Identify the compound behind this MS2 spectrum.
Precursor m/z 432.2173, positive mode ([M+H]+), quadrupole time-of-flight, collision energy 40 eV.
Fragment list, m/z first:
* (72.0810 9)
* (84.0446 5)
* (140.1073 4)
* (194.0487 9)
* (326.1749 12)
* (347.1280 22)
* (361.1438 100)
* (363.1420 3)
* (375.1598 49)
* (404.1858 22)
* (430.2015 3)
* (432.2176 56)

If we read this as [M+H]+, the neutral should be 432.2173 - 1.0073 = 431.2100 Da.
108 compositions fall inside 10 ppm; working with C22H30ClN5O2 (+2.8 ppm; RDBE 10).
With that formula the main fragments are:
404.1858 C20H27ClN5O2+, loss of ethylene (C2H4)
375.1598 C19H24ClN4O2+, loss of C3H7N
361.1438 C18H22ClN4O2+, loss of C4H9N
347.1280 C17H20ClN4O2+, loss of C5H11N
72.0810 C4H10N+, loss of C18H21ClN4O2
The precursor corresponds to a C22H30ClN5O2 species with structure CC(C)CN1CC(c2nc(-c3ccc(N4CCCN(C)CC4)c(Cl)c3)no2)CC1=O.
